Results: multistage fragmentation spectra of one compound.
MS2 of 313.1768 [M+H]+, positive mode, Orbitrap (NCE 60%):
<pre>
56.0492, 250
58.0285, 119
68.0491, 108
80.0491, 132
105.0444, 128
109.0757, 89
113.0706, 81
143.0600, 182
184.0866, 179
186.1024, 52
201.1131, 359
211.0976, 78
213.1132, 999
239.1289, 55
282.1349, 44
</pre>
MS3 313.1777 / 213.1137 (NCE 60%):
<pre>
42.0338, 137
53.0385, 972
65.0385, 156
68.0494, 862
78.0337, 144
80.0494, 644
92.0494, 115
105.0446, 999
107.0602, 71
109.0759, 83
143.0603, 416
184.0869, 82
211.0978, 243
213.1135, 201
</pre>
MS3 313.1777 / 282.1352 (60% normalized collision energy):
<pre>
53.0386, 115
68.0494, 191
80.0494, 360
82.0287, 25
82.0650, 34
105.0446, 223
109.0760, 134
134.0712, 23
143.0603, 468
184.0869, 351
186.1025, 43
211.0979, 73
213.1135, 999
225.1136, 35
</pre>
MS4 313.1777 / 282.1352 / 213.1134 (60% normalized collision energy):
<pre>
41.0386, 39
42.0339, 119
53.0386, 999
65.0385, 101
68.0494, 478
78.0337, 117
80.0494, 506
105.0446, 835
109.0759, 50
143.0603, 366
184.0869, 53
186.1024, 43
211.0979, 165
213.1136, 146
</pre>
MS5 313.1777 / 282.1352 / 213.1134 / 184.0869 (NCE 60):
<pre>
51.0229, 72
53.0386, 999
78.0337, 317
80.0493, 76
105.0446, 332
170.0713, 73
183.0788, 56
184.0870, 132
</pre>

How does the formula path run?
C16H21N6O+, minus C4H8N2O gives C12H13N4+
C16H21N6O+, minus CH5N gives C15H16N5O+, minus C3H3NO gives C12H13N4+, minus CH3N gives C11H10N3+
{"formula": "C16H20N6O", "smiles": "N(C(=O)NC)C1CN(c2nc(-c3ccncc3)nc(C)c2C)C1", "name": "1-{1-[5,6-dimethyl-2-(pyridin-4-yl)pyrimidin-4-yl]azetidin-3-yl}-3-methylurea"}
